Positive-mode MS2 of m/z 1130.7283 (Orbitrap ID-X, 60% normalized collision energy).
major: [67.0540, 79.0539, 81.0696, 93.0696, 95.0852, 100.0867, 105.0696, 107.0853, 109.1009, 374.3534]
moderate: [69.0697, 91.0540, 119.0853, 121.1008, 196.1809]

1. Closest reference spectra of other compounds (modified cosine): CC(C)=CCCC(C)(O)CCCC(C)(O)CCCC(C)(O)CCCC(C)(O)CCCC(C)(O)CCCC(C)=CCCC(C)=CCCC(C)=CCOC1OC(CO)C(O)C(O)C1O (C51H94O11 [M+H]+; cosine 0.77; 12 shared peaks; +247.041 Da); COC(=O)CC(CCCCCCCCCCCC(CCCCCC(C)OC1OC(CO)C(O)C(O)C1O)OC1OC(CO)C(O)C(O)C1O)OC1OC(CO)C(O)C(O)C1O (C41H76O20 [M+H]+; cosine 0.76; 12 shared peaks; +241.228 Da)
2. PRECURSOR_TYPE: [M+H]+
3. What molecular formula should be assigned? C58H103N3O18
4. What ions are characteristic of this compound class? 69.0697 = prenyl cation
5. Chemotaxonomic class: Phenylpropanoids and polyketides / Macrolides and analogues
6. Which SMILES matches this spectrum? CN=C(N)NCCCCCC=C(C)CC(C)C1OC(=O)C(C)C(O)C=CC(C)C(O)CC(O)C(C)C(O)CCC(C)C(O)CC2(O)OC(CC(OC(=O)CC(=O)O)CC(O)CC(O)C(C)C(O)C(C)=CCCC1C)CC(O)C2O
7. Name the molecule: Guanidylfungin A
